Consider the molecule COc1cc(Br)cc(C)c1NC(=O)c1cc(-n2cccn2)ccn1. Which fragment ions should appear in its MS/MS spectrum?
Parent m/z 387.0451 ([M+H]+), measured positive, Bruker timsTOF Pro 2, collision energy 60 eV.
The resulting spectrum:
69.0455 47
76.0190 285
90.0345 59
117.0453 129
144.0562 999
193.0760 45
220.0869 89
234.1036 40
247.0986 507
261.1138 110
275.0933 81
289.1085 45
Ion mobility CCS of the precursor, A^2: 179.1
